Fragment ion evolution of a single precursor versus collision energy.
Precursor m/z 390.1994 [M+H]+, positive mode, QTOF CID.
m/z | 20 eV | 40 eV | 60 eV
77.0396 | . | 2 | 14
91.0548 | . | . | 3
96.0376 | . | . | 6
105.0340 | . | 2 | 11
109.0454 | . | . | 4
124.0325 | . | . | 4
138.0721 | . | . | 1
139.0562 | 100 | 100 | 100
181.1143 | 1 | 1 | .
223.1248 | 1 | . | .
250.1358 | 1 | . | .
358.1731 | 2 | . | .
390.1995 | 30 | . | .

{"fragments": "105.0340 C7H5O+", "formula": "C21H25F2N3O2", "smiles": "COc1ccc(CNCCC(=O)N2CCN(c3ccc(F)cc3)CC2)cc1F"}
